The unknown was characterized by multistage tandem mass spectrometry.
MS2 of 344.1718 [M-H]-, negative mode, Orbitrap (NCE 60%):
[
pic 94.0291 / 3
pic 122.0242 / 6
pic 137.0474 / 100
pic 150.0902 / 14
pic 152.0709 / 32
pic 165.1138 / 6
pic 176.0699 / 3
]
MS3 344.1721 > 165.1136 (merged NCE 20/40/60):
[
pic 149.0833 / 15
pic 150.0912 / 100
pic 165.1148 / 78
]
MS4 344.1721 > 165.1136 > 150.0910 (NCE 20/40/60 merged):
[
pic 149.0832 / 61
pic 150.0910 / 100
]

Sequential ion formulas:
C17H22N5O3- -(C9H9NO3)-> C8H13N4- -(CH3)-> C7H10N4-
Question: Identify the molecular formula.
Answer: C17H23N5O3
Question: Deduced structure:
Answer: COc1cc(NC(=O)Nc2c(C)nc(N(C)C)nc2C)cc(OC)c1
